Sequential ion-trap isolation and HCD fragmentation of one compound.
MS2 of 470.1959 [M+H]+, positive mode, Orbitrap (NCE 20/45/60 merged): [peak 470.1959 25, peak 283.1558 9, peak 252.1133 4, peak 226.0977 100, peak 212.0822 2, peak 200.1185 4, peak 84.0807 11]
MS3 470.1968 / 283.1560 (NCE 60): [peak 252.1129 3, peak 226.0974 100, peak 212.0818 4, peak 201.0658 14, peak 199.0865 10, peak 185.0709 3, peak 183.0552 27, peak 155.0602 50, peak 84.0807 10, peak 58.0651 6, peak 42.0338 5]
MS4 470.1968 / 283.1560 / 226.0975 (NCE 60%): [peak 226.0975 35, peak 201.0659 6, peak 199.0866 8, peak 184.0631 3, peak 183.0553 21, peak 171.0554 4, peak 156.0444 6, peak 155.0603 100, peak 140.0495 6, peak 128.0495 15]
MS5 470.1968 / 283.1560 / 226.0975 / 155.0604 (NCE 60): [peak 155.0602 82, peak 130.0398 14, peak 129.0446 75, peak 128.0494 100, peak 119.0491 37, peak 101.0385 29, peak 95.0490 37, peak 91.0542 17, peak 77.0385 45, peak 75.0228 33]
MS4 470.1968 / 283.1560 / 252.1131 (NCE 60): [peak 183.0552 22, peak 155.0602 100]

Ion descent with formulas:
C24H29ClN5O3+, minus C8H10ClNO2 gives C16H19N4O+, minus C3H7N gives C13H12N3O+, minus C3H5NO gives C10H7N2+
C24H29ClN5O3+, minus C8H10ClNO2 gives C16H19N4O+, minus CH5N gives C15H14N3O+
1. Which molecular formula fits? C24H28ClN5O3
2. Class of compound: Diazinanes / Piperazines
3. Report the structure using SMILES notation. COc1cc(OC)c(NC(=O)Nc2ccc3nc(N4CCN(C)CC4)cc(C)c3c2)cc1Cl
